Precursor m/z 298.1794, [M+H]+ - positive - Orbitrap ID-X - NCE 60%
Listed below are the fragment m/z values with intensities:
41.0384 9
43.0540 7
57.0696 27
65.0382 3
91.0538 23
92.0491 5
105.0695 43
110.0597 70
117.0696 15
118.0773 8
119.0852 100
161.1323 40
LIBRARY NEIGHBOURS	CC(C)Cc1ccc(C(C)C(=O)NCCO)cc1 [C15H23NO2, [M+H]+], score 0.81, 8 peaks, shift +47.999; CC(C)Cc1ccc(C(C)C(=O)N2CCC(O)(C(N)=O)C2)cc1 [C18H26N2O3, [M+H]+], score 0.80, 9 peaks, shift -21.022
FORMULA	C19H23NO2
FRAGMENTS	161.1323 C12H17+, 119.0852 C9H11+, 110.0597 C6H8NO+, 105.0695 C8H9+, 57.0696 C4H9+
CLASS	Prenol lipids / Monoterpenoids
SMILES	c1cc(CC(C)C)ccc1C(C)C(=O)OCc1ccccn1
NAME	ibuprofen piconol
